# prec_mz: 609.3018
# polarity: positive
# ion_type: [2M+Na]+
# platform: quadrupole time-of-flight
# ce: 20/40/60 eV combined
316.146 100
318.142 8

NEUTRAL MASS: 293.1562
FORMULA: C15H23N3OS
PRECURSOR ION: C30H46N6NaO2S2+
FRAGMENTS: 316.146 C15H23N3NaOS+
